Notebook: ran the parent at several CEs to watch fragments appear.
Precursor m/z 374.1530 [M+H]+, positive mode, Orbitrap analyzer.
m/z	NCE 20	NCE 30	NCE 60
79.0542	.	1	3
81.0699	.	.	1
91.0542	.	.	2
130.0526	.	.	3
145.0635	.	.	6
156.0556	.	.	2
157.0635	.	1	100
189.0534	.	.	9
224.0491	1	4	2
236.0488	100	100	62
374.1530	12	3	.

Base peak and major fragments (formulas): 236.0488 C10H10N3O2S+
Which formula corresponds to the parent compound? C19H23N3O3S
What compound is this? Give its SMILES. CS(=O)(=O)c1ccc2ncnc(N3CC4(CCOCC4)C3C3CC3)c2c1
